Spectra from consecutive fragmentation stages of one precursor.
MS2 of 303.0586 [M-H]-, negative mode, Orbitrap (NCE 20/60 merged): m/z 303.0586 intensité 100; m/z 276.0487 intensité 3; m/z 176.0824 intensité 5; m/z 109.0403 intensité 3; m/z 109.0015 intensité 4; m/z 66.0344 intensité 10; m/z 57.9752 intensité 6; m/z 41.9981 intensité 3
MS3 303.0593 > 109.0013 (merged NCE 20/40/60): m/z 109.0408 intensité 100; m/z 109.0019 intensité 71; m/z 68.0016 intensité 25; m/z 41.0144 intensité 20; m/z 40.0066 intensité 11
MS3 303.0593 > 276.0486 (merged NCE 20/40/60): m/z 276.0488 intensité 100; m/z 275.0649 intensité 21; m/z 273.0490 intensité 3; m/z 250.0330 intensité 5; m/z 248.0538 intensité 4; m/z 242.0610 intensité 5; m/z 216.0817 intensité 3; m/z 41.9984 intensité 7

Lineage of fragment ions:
C18H11N2OS- -(CHN)-> C17H10NOS-
formula	C18H12N2OS
name	2-oxo-4-(2-thienyl)-1,2,5,6-tetrahydrobenzo[h]quinoline-3-carbonitrile
smiles	N#Cc1c(-c2cccs2)c2c([nH]c1=O)-c1ccccc1CC2
